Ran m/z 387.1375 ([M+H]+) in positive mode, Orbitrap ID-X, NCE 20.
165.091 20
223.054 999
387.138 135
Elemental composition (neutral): C20H22N2O4S
Give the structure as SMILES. c12ccncc1cccc2S(=O)(=O)N(C)C(CO)c1ccc(OCC)cc1
